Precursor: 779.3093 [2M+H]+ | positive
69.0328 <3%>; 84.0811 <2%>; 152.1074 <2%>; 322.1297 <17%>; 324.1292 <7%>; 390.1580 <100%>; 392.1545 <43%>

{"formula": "C20H24ClN3O3", "fragments": "390.1580 C20H25ClN3O3+", "diagnostic_ions": "84.0811 = tetrahydropyridinium (piperidine type)", "smiles": "N(C(=O)C1CC(=O)N(c2cccc(Cl)c2)C1)C1CCN(C(=O)C2CC2)CC1", "instrument": "Bruker timsTOF Pro 2", "collision_energy": "20/40/60 eV combined", "ccs": "262.7"}
